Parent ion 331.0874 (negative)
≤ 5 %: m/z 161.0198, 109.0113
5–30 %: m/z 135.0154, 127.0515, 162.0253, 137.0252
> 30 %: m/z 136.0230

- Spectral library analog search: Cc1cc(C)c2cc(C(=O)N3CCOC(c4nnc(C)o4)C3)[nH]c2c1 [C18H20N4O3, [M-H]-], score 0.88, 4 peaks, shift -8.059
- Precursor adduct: [M-H]-
- neutral_monoisotopic_mass: 332.0943
- Formula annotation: C15H16N4O3S
- For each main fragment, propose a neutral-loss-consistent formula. 136.0230 C7H6NS-; 135.0154 C7H5NS-; 127.0515 C5H7N2O2-
- Structure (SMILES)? CC1(C)NC(=O)N(CC(=O)Nc2sc3c(c2C#N)CCC3)C1=O
- MS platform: Bruker timsTOF Pro 2
- Which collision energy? 60 eV
- CCS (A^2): 177.1
